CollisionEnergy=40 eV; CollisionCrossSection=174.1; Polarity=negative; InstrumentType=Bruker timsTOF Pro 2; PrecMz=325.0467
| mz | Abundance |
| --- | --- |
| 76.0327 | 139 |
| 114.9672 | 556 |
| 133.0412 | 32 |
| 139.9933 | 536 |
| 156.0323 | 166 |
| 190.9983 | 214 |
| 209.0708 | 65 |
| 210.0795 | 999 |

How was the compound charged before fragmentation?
[M-H]-
From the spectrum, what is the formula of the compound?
C14H12F2N2O3S
Output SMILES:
FC(F)S(=O)(=O)c1ccc(C(=O)Nc2cccc(C)n2)cc1
